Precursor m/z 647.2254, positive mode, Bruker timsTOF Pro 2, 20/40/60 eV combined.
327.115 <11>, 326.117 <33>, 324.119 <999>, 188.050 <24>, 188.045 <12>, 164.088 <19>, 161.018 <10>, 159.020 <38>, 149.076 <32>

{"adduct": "[2M+H]+", "formula": "C15H18FN3O2S", "fragments": "149.076 C10H10F+", "smiles": "Cc1nc(S(=O)(=O)N2CCC(c3ccc(F)cc3)C2)cn1C"}
